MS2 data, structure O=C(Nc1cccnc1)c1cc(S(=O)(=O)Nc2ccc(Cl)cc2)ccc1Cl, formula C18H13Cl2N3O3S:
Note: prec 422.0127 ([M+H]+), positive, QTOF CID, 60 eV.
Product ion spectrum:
Mass  Rel. Int.  ion
79.042  11  C5H5N+
95.061  22  C5H7N2+
96.045  38
109.992  6
121.040  15  C6H5N2O+
127.019  69
137.987  18
168.069  10
169.076  30  C11H9N2+
197.072  17  C12H9N2O+
203.037  15  C11H8ClN2+
204.045  10
231.033  17  C12H8ClN2O+
232.041  100
